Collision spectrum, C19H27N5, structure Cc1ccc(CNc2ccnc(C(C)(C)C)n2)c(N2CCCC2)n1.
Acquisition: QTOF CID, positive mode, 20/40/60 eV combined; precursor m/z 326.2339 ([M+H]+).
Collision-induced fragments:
[175.123,100%] C11H15N2+
[106.066,22%] C7H8N+
[326.235,6%] C19H28N5+
[79.055,5%]
[77.039,4%] C6H5+
[160.100,3%] C10H12N2+
[173.108,2%] C11H13N2+
[145.077,2%] C9H9N2+
